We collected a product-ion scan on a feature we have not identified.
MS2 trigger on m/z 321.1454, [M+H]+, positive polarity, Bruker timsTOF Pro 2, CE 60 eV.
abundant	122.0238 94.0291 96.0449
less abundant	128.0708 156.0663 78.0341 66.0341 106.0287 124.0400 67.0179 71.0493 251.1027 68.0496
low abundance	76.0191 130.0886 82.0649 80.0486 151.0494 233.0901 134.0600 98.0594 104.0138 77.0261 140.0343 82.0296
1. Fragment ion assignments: 156.0663 C7H10NO3+, 128.0708 C6H10NO2+, 122.0238 C6H4NO2+, 96.0449 C5H6NO+, 94.0291 C5H4NO+
2. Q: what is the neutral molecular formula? C16H20N2O5
3. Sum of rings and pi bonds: 8
4. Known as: 7-[2-(oxolan-3-yloxy)pyridine-4-carbonyl]-3,9-dioxa-7-azabicyclo[3.3.1]nonane
5. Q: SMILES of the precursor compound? O=C(c1ccnc(OC2CCOC2)c1)N1CC2COCC(C1)O2
